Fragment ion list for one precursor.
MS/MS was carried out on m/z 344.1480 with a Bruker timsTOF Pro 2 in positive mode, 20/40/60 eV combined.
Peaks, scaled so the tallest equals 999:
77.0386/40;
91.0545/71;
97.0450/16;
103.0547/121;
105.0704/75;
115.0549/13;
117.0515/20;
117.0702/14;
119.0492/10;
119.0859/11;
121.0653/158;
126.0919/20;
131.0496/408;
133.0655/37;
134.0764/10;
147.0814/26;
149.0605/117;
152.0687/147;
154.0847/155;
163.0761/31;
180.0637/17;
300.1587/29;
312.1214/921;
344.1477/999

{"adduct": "[M+H]+", "formula": "C17H20F3NO3", "smiles": "COC(=O)c1ccc(CCC(=O)N2CCCC(C(F)(F)F)C2)cc1"}
